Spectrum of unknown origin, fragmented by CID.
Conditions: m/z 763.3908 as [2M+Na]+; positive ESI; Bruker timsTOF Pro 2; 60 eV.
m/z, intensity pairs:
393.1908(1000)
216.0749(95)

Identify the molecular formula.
C20H26N4O3
Proper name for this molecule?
7-ethoxy-N-{1-[(oxolan-3-yl)methyl]-1H-pyrazol-5-yl}-1,2,3,4-tetrahydroisoquinoline-2-carboxamide
Q: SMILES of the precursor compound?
CCOc1ccc2c(c1)CN(C(=O)Nc1ccnn1CC1CCOC1)CC2
